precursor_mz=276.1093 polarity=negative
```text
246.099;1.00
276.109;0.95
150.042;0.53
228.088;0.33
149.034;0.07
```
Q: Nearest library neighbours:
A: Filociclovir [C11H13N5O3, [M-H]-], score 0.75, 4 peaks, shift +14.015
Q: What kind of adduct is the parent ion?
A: [M-H]-
Q: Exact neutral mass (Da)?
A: 277.1175
Q: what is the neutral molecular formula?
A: C12H15N5O3
Q: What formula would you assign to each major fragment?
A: 246.099 C11H12N5O2-; 228.088 C11H10N5O-; 150.042 C5H4N5O-; 149.034 C5H3N5O-
Q: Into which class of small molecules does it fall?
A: Nucleosides, nucleotides, and analogues / Nucleoside and nucleotide analogues
Q: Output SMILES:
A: C=C1C(CO)C(O)CC1n1cnc2c(=O)nc(N)[nH]c21
Q: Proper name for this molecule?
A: Entecavir
Q: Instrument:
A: Orbitrap ID-X
Q: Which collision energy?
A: NCE 20%
